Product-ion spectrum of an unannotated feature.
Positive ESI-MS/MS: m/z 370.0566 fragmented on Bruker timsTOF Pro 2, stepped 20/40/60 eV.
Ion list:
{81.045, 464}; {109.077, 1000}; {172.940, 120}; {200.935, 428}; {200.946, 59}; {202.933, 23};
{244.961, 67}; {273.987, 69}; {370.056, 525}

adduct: [M+H]+
formula: C15H17BrFN3O2
smiles: CCn1cc(CN(CCO)C(=O)c2cc(F)ccc2Br)cn1
